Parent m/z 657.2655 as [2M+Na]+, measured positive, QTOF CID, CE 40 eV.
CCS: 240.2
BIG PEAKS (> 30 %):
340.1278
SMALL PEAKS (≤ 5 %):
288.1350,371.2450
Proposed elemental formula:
C16H19N3O4
Main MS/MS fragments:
340.1278 C16H19N3NaO4+
SMILES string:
COCC1COCCN1C(=O)Cn1ncc2ccccc2c1=O
